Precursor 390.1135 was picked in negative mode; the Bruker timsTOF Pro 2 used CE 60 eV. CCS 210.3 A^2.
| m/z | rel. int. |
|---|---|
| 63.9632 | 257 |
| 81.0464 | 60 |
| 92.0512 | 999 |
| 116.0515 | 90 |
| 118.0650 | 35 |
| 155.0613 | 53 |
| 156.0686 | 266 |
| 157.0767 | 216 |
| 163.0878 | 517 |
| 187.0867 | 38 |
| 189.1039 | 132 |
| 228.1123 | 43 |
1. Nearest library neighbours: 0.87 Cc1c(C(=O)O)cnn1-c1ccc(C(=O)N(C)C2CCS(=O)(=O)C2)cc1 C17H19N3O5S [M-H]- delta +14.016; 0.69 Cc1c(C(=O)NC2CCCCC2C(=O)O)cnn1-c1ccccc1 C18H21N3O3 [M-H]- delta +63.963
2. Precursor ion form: [M-H]-
3. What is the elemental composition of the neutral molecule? C18H21N3O5S
4. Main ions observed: 157.0767 C10H9N2-; 116.0515 C8H6N-; 92.0512 C6H6N-; 81.0464 C4H5N2-; 63.9632 O2S-
5. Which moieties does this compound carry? carboxylic acid; amide; sulfone; benzene ring; pyrazole
6. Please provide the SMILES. CCN(C(=O)c1ccc(-n2ncc(C(=O)O)c2C)cc1)C1CCS(=O)(=O)C1
